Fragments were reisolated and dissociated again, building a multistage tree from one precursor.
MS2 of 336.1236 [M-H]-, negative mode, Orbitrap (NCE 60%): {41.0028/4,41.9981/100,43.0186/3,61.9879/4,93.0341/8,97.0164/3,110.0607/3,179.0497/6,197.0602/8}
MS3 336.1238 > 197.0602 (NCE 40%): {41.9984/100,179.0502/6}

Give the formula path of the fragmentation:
C20H18NO4- -(C7H9NO2)-> C13H9O2-
1. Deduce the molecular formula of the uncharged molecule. C20H19NO4
2. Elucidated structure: c1ccc(-c2ccccc2C(=O)NC2CC3CCC2O3)c(C(=O)O)c1
